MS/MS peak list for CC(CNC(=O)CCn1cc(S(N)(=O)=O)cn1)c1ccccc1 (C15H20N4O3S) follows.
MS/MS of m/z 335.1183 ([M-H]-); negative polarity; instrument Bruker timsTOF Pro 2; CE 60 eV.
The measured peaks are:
(67.0306 7) C3H3N2-
(77.9660 100) NO2S-
(129.9820 4)
(146.0017 18) C3H4N3O2S-
(146.0063 12)
